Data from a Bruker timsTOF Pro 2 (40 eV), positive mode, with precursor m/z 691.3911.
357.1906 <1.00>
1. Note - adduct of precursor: [2M+Na]+
2. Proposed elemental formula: C17H26N4O3
3. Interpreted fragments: 357.1906 C17H26N4NaO3+
